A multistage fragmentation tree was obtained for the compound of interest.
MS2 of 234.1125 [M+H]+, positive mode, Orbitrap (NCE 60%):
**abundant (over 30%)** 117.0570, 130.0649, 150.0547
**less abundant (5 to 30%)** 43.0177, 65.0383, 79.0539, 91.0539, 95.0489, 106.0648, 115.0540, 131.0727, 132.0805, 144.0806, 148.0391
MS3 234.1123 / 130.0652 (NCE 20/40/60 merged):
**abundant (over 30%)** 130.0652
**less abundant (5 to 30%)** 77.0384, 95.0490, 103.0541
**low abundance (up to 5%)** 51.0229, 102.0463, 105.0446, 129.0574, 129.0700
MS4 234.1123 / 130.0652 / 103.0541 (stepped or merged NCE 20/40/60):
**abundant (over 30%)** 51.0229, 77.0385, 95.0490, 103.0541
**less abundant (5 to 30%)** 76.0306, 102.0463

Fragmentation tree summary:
C13H16NO3+, minus C4H8O3 gives C9H8N+, minus CHN gives C8H7+
formula: C13H15NO3
smiles: O=C(O)c1ccc(N2CC3CCC(C2)O3)cc1
name: 4-{8-oxa-3-azabicyclo[3.2.1]octan-3-yl}benzoic acid
